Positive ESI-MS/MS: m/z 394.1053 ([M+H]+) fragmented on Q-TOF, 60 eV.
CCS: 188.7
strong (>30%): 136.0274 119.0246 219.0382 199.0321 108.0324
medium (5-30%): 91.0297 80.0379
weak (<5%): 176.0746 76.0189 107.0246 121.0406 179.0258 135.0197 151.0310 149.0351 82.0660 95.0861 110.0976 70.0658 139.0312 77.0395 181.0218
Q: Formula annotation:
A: C15H18F3N3O4S
Q: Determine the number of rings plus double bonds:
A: 7
Q: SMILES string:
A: O=C(Nc1ccc(OCC(F)(F)F)nc1)N1CCC2CCC(C1)S2(=O)=O
